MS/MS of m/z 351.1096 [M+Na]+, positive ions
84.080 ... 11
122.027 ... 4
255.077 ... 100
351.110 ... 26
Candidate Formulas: C13H20N4O4S (-0.4 ppm), C8H21ClN8O2S (+2.2 ppm), C12H24O8S (+3.6 ppm), C14H16N8S (-4.5 ppm), C13H23ClF2N2OS (+4.9 ppm); 29 CHNOPSFCl formulas within 5 ppm
Formula: C13H20N4O4S
Fragments: 255.077 C9H16N2NaO3S+; 122.027 C3H8NO2S+; 84.080 C5H10N+
Groups: amide; sulfonamide; piperidine
Smiles: n1ncccc1OC1CCCN(C(=O)CN(C)S(C)(=O)=O)C1
Instrument: Orbitrap ID-X
Collision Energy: NCE 45%
